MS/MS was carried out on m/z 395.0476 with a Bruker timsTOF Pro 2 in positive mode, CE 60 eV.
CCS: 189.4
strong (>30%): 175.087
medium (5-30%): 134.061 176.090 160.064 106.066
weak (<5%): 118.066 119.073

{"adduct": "[M+H]+", "formula": "C17H15ClN2O5S", "precursor_ion": "C17H16ClN2O5S+", "groups": "carboxylic acid, lactam, aniline nitrogen, sulfonamide, benzene ring, aryl chloride", "smiles": "CN1CCc2c(NS(=O)(=O)c3ccc(C(=O)O)cc3Cl)cccc2C1=O"}
